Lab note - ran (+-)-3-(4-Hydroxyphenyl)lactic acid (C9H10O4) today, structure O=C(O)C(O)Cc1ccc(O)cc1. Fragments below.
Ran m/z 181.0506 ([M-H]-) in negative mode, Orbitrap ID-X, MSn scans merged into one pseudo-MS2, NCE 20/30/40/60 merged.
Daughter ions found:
INTENSE, over 30%: [119.0502 [C8H7O-] 134.0374 135.0450 [C8H7O2-] 163.0396 [C9H7O3-] 181.0497]
MODERATE, 5 to 30%: [72.9926 [C2HO3-] 93.0346 [C6H5O-] 107.0503 [C7H7O-] 117.0347 [C8H5O-]]
FAINT, up to 5%: [44.9979 [CHO2-] 65.0396 [C5H5-] 91.0553 [C7H7-] 106.0425 [C7H6O-] 116.0268 133.0296]
